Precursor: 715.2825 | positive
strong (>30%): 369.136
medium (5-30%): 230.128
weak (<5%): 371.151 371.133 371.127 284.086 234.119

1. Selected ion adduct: [2M+Na]+
2. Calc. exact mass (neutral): 346.1463
3. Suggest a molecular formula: C17H22N4O2S
4. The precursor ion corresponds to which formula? C34H44N8NaO4S2+
5. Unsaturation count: 9
6. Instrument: Bruker timsTOF Pro 2
7. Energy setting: stepped 20/40/60 eV
8. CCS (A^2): 252.2
